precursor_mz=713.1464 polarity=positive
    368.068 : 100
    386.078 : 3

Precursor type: [2M+Na]+
What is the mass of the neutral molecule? 345.0783
Elemental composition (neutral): C16H15N3O4S
What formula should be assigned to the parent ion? C32H30N6NaO8S2+
Peak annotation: 368.068 C16H15N3NaO4S+
Instrument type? Bruker timsTOF Pro 2
Collision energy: 20 eV
Collision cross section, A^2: 254.4
